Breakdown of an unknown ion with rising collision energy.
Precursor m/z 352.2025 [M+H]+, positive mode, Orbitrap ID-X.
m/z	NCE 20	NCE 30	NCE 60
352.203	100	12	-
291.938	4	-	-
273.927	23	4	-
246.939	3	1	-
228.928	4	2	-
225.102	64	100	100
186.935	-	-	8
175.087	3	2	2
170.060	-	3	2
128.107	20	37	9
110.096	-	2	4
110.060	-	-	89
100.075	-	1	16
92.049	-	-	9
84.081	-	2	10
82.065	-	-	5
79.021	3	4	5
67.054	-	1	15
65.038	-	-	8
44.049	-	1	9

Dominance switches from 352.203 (C21H26N3O2+) to 225.102 (C14H13N2O+) across the collision energy range.
Question: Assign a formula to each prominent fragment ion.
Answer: 225.102 C14H13N2O+; 128.107 C7H14NO+; 110.060 C6H8NO+; 100.075 C5H10NO+; 67.054 C5H7+
Question: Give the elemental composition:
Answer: C21H25N3O2
Question: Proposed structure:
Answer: Cc1ccc(Cc2ccccn2)cc1NC(=O)N1CCOC2(CCC2)C1
